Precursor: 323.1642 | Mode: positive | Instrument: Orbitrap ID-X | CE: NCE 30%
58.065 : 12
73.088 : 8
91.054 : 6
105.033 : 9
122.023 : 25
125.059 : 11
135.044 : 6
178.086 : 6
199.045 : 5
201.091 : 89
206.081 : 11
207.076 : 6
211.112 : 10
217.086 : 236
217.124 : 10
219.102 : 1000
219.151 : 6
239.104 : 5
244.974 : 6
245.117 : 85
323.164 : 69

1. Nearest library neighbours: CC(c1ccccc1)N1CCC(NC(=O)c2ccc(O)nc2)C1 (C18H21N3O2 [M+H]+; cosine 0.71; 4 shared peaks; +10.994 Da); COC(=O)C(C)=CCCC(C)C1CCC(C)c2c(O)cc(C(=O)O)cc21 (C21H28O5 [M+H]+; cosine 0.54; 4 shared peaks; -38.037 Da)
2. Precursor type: [M+H]+
3. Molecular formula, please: C21H22O3
4. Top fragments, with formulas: 219.102 C13H15O3+, 217.086 C13H13O3+, 201.091 C13H13O2+
5. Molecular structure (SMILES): C1(=O)CCCC2=C1C(CCc1ccccc1)C1=C(CCCC1=O)O2
